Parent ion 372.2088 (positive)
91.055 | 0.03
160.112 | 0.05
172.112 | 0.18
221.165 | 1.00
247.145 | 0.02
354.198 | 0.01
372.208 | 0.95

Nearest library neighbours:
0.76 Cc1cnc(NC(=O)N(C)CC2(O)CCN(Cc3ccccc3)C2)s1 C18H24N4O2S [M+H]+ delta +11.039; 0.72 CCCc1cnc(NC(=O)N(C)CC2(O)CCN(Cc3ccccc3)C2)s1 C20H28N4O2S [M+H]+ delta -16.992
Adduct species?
[M+H]+
Molecular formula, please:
C21H26FN3O2
PRECURSOR_FORMULA:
C21H27FN3O2+
Diagnostic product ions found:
91.055 = benzyl/tropylium
Detected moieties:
alcohol; tertiary amine; urea; benzene ring; pyrrolidine; aryl fluoride
Connectivity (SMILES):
CN(CC1(O)CCN(Cc2ccccc2)C1)C(=O)NCc1cccc(F)c1
Library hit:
3-[(1-benzyl-3-hydroxypyrrolidin-3-yl)methyl]-1-[(3-fluorophenyl)methyl]-3-methylurea
Instrument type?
Bruker timsTOF Pro 2
Which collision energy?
20 eV
Collision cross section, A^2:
184.8
